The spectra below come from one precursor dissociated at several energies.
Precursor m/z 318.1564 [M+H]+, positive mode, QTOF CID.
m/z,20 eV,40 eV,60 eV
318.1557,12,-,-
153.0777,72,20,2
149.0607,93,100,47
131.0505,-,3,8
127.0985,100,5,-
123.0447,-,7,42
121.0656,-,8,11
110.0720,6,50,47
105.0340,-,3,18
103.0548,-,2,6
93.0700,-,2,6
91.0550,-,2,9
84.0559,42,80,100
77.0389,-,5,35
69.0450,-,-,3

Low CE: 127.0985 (C5H11N4+) most intense. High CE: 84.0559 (C3H6N3+) most intense.
FRAGMENTS	153.0777 C6H9N4O+, 149.0607 C9H9O2+, 127.0985 C5H11N4+, 123.0447 C7H7O2+, 121.0656 C8H9O+, 110.0720 C5H8N3+, 105.0340 C7H5O+, 84.0559 C3H6N3+
FORMULA	C15H19N5O3
SMILES	CC(NC(=O)NCc1ccc2c(c1)OCCO2)c1nncn1C
